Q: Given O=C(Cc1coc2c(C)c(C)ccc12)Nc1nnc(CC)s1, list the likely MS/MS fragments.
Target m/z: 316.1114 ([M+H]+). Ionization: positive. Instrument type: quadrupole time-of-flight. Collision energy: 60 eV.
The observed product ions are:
- [156.0234:100] [C5H6N3OS+]
- [159.0812:100] [C11H11O+]
- [91.0547:93]
- [116.0624:90] [C9H8+]
- [115.0551:57] [C9H7+]
- [113.0172:53] [C4H5N2S+]
- [130.0440:48] [C4H8N3S+]
- [131.0862:45] [C10H11+]
Collision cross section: 178.2
